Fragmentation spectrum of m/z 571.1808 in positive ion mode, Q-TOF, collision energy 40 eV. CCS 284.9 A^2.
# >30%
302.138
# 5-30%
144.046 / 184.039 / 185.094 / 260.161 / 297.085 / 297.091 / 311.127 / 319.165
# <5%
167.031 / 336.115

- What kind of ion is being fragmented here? [2M+Na]+
- Formula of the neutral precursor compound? C14H14N2O4
- What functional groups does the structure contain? carboxylic acid, amide, benzene ring, indole, morpholine
- Propose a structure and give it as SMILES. O=C(O)C1COCCN1C(=O)c1ccc2[nH]ccc2c1
